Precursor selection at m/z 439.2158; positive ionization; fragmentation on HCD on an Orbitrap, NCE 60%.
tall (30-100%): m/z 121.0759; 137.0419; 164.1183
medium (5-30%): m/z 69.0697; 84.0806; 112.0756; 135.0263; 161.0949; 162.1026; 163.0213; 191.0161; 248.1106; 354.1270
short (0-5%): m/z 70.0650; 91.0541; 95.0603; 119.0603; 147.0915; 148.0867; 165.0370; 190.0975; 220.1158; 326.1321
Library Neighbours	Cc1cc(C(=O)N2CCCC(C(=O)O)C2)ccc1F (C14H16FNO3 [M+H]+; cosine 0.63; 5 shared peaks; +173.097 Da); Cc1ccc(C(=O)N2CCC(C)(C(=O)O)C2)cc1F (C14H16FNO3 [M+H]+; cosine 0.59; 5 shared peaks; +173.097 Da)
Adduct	[M+H]+
Neutral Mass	438.2089
Formula	C24H30N4O2S
Diagnostic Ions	84.0806 = tetrahydropyridinium (piperidine type)
Smiles	O=C(c1cc2c(s1)CCC(C(=O)N1CCN(c3ccccn3)CC1)C2)N1CCCCC1
Name	1-[2-(PIPERIDINE-1-CARBONYL)-4,5,6,7-TETRAHYDRO-1-BENZOTHIOPHENE-5-CARBONYL]-4-(PYRIDIN-2-YL)PIPERAZINE
